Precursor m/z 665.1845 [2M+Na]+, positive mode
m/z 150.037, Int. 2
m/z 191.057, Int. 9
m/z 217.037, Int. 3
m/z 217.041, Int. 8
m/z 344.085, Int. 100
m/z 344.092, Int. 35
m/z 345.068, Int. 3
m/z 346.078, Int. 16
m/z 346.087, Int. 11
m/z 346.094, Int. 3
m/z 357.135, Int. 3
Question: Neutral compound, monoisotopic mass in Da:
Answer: 321.0970
Question: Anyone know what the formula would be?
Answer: C15H19N3OS2
Question: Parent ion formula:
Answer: C30H38N6NaO2S4+
Question: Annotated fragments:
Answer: 217.041 C9H10N2NaOS+
Question: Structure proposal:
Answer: Cc1csc(C(NC(=O)NCc2sccc2C)C2CC2)n1
Question: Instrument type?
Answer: Bruker timsTOF Pro 2
Question: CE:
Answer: 40 eV
Question: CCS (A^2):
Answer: 250.0
